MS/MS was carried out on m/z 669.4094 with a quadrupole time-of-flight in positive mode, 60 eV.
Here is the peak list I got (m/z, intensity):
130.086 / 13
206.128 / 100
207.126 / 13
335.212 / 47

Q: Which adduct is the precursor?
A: [2M+H]+
Q: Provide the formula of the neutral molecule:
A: C17H26N4O3
Q: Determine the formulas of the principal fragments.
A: 207.126 C10H15N4O+, 206.128 C11H16N3O+, 130.086 C6H12NO2+
Q: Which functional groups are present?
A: carboxylic acid; urea; pyrrolidine; pyrazole
Q: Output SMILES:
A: Cn1cc(NC(=O)N2CCC(C)(C(=O)O)C2)c(C2CCCCC2)n1
